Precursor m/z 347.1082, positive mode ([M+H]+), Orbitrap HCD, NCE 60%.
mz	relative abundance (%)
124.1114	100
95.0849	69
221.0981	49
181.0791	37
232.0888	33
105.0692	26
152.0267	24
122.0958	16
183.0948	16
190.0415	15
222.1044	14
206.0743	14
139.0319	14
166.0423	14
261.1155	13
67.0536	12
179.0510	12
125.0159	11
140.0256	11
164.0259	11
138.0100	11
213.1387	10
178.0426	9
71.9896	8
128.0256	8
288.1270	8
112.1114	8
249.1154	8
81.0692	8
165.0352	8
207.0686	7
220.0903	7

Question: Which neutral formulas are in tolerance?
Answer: C9H14F4N6O4 (-1.0 ppm), C17H19ClN4S (-2.8 ppm), C10H18N8O2S2 (+4.4 ppm), C14H19F5O2S (-4.8 ppm), C13H22Cl2F2N2O2 (-5.0 ppm); 48 CHNOPSFCl formulas within 5 ppm
Question: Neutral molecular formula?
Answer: C17H19ClN4S
Question: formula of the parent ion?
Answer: C17H20ClN4S+
Question: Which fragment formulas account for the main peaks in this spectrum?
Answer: 232.0888 C14H15ClN+, 221.0981 C11H15N3S+, 183.0948 C9H15N2S+, 181.0791 C9H13N2S+, 124.1114 C8H14N+, 122.0958 C8H12N+, 105.0692 C8H9+, 95.0849 C7H11+
Question: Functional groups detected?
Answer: aniline nitrogen; nitrile; benzene ring; aryl chloride
Question: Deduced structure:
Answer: CC1CCC2(CC1)C(Nc1cccc(Cl)c1)=NC(=S)N2CC#N
